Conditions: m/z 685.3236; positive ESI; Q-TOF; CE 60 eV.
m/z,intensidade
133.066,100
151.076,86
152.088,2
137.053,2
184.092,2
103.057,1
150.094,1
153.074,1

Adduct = [2M+H]+
Formula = C19H22N2O4
Rdbe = 10
Groups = alcohol; methoxy; urea; benzene ring
Smiles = COc1ccc(CNC(=O)NC2c3ccccc3CC2O)cc1OC
Name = 1-[(3,4-dimethoxyphenyl)methyl]-3-[(1R,2S)-2-hydroxy-2,3-dihydro-1H-inden-1-yl]urea
